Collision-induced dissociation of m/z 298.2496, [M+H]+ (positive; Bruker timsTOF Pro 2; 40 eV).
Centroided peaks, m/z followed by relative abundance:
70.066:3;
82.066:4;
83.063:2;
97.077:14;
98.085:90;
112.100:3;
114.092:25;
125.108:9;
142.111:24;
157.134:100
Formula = C16H31N3O2
Smiles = COCCN1CCN(CCC(=O)NC2CCCCC2)CC1
Name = N-cyclohexyl-3-[4-(2-methoxyethyl)piperazin-1-yl]propanamide
